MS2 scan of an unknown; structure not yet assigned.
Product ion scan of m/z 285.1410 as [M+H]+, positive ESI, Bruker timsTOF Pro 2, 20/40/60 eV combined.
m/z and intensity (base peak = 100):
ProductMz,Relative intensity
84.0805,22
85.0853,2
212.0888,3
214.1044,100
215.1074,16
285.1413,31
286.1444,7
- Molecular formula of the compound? C14H18F2N2O2
- Structure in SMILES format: CC(N)C(=O)N1CCC(Oc2ccc(F)cc2F)CC1
